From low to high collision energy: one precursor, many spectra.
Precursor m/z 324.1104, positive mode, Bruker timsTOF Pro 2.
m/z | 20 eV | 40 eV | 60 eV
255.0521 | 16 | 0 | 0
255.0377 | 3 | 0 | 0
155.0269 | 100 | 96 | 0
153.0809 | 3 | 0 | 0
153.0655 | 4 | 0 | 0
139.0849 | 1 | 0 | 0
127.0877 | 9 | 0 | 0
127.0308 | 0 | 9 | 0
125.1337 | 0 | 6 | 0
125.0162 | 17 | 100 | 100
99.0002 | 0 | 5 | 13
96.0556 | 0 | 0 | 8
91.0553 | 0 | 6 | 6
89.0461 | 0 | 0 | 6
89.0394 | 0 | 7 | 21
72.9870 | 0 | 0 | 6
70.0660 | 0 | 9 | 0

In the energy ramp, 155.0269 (C8H8ClO+) starts as the base peak and 125.0162 (C7H6Cl+) ends as it.
ADDUCT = [M+H]+
FORMULA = C15H18ClN3O3
NAME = N-[(5-chloro-2-methoxyphenyl)methyl]-3-cyclopropyl-4-oxoimidazolidine-1-carboxamide
SMILES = O=C(NCc1cc(Cl)ccc1OC)N1CC(=O)N(C2CC2)C1
